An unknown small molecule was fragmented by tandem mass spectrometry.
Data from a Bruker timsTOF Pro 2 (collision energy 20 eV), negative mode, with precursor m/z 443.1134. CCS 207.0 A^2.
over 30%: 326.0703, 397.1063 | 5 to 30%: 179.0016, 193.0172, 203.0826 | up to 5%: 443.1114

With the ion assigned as [M+HCOO]-, the free molecule has mass 443.1134 - 44.9982 = 398.1152.
Formula: C20H19ClN4O3, +1.6 ppm, RDBE 13 (one of 189 candidates at 10 ppm).
Taking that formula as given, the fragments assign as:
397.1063 C20H18ClN4O3-, loss of formic acid from the adduct (CH2O2)
326.0703 C17H13ClN3O2-, loss of C4H7NO3
203.0826 C11H11N2O2-, loss of C10H9ClN2O3
193.0172 C9H6ClN2O-, loss of C12H14N2O4
179.0016 C8H4ClN2O-, loss of C13H16N2O4
With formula C20H19ClN4O3, the structure that explains the spectrum is NC(=O)CCN(Cc1ccccc1)C(=O)Cn1cnc2cc(Cl)ccc2c1=O.
